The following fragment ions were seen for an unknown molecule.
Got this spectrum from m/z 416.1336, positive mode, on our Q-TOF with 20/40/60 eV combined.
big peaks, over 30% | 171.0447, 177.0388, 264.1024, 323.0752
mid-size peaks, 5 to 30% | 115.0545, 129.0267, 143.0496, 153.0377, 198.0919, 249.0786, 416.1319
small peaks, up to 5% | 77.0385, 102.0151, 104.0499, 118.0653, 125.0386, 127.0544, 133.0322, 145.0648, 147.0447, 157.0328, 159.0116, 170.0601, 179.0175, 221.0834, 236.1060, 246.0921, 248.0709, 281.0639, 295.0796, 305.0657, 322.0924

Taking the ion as [M+H]+, the neutral mass is 416.1336 - 1.0073 = 415.1263 Da.
Of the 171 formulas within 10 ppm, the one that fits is C20H16F3N5O2 (+1.7 ppm, RDBE 14).
Working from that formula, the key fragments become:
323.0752 C14H10F3N4O2+, loss of C6H7N
264.1024 C17H14NO2+, loss of C3H3F3N4
171.0447 C11H7O2+, loss of C9H10F3N5
143.0496 C10H7O+, loss of C10H10F3N5O
115.0545 C9H7+, loss of C11H10F3N5O2
Each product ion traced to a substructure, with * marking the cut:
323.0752 *C(=O)C1=C(C)Nc2nc(C(F)(F)F)nn2C1c1cccc(O)c1
264.1024 *C(C)=C(C(=O)Nc1ccccc1)C(*)c1cccc(O)c1
Taken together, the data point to 7-(3-hydroxyphenyl)-5-methyl-N-phenyl-2-(trifluoromethyl)-4H,7H-[1,2,4]triazolo[1,5-a]pyrimidine-6-carboxamide (C20H16F3N5O2; CC1=C(C(=O)Nc2ccccc2)C(c2cccc(O)c2)n2nc(C(F)(F)F)nc2N1).
